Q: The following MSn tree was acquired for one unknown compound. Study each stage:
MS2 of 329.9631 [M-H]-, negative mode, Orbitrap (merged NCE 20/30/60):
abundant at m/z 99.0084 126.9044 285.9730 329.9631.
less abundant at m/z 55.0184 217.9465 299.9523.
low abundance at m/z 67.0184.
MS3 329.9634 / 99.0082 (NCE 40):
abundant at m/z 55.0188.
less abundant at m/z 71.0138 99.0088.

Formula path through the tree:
C11H9INO3-, minus C7H6IN gives C4H3O3-
Suggest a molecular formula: C11H10INO3. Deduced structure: O=C(O)C1CC(=O)N(c2ccc(I)cc2)C1.
